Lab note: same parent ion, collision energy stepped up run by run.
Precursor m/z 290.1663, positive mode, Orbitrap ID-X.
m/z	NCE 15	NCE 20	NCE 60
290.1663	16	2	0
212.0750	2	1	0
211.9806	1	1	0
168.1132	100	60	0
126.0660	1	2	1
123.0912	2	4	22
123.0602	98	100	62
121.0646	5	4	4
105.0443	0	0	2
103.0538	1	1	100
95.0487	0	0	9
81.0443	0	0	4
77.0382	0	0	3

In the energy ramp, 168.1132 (C8H14N3O+) starts as the base peak and 103.0538 (C8H7+) ends as it.
Question: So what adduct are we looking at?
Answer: [M+H]+
Question: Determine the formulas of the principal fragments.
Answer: 168.1132 C8H14N3O+, 123.0912 C7H11N2+, 123.0602 C8H8F+, 103.0538 C8H7+
Question: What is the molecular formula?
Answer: C16H20FN3O
Question: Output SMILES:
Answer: CC(C)c1cnn(CC(=O)NC(C)c2ccc(F)cc2)c1
